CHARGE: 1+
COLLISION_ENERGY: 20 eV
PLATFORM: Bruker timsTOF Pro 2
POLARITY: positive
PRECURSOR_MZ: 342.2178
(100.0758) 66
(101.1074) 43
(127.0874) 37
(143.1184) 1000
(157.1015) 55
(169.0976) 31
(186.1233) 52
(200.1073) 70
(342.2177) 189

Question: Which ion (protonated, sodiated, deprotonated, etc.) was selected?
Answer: [M+H]+
Question: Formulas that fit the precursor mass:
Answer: C20H27N3O2 (+0.6 ppm), C15H28ClN7 (+3.1 ppm), C13H24FN9O (+5.1 ppm); 27 CHNOPSFCl formulas within 10 ppm
Question: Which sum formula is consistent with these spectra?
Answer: C20H27N3O2
Question: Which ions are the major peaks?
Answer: 200.1073 C13H14NO+, 143.1184 C7H15N2O+, 100.0758 C5H10NO+
Question: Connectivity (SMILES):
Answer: c1cccc2c1CCC21CC1CNC(=O)N1CCCN(C(C)=O)CC1
